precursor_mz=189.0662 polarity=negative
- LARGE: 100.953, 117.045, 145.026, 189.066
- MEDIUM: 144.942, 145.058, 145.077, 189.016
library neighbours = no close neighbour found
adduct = [M-H]-
candidate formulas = C5H11ClN6 (+0.5 ppm), C5H10F4N2O (+2.9 ppm), C10H10N2O2 (-4.0 ppm)
formula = C10H10N2O2
precursor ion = C10H9N2O2-
fragments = 145.077 C9H9N2-, 117.045 C7H5N2-
neutral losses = CO2 (carbon dioxide) to 145.077
smiles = CC(C(=O)O)n1cnc2ccccc21
instrument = Orbitrap ID-X
collision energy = 20% (normalized)
